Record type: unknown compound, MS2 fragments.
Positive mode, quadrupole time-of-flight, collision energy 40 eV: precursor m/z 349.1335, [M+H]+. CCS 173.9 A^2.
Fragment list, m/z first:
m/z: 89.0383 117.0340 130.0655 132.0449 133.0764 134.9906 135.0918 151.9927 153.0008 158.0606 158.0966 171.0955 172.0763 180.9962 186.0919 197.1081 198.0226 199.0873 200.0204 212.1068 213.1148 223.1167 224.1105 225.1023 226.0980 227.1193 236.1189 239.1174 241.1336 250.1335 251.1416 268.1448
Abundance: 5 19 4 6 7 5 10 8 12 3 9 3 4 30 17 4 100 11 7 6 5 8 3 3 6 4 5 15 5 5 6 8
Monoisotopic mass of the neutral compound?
348.1256
Fragment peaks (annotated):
198.0226 C8H8NO3S+, 180.9962 C8H5O3S+, 117.0340 C8H5O+
Elemental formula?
C16H20N4O3S
Which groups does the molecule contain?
amide, sulfonamide, benzene ring, pyrrolidine, pyrazole
Identify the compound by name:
2-methyl-5-[2-(1-methyl-1H-pyrazol-4-yl)pyrrolidine-1-carbonyl]benzene-1-sulfonamide
Molecular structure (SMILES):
Cc1ccc(C(=O)N2CCCC2c2cnn(C)c2)cc1S(N)(=O)=O
